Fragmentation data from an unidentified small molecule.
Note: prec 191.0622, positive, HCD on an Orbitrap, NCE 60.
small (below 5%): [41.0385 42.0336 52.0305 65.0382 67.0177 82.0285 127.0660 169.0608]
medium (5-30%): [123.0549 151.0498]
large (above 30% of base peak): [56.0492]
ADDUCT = [M+H]+
FORMULA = C7H8F2N2O2
SMILES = c1(C)c(C(=O)O)c(C(F)F)nn1C
NAME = 1,5-Dimethyl-3-(difluoromethyl)-1H-pyrazole-4-carboxylic acid
